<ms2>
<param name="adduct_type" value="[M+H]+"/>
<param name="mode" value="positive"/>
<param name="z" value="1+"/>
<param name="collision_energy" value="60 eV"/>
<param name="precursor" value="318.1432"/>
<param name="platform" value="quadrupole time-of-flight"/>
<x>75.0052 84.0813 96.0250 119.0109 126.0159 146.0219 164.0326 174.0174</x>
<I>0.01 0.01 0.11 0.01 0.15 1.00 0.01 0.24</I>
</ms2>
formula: C14H18F3N3O2
smiles: CC(O)CN1CCN(C(=O)c2ccc(C(F)(F)F)nc2)CC1
